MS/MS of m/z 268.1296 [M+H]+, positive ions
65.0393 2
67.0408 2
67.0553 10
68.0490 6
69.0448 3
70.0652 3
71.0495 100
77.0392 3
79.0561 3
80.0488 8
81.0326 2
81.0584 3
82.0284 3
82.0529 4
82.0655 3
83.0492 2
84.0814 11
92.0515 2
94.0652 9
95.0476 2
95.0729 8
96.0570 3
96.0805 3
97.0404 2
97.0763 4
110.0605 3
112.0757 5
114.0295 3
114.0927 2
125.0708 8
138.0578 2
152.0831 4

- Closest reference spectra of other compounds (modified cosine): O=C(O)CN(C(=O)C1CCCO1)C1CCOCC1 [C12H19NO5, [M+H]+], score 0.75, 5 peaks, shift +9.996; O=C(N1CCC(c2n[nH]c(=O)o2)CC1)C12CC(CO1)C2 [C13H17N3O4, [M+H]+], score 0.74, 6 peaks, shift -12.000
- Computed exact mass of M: 267.1219
- Possible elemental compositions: C12H23ClFNS (-0.2 ppm), C12H17N3O4 (+1.6 ppm), C11H22ClNO4 (-5.3 ppm), C13H18FN3S (+6.7 ppm), C11H20F2NO2P (+8.8 ppm); 15 CHNOPSFCl formulas within 10 ppm
- Anyone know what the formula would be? C12H17N3O4
- What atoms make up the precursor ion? C12H18N3O4+
- Major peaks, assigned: 125.0708 C6H9N2O+; 95.0729 C6H9N+; 94.0652 C6H8N+; 84.0814 C5H10N+; 80.0488 C5H6N+; 71.0495 C4H7O+; 68.0490 C4H6N+; 67.0553 C5H7+
- How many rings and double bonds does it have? 6
- Name: 5-[1-(oxolane-2-carbonyl)piperidin-4-yl]-2,3-dihydro-1,3,4-oxadiazol-2-one
- Identify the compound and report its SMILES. O=C(C1CCCO1)N1CCC(c2n[nH]c(=O)o2)CC1
- Which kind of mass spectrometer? Bruker timsTOF Pro 2
- Which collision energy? 60 eV
- CCS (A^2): 161.2
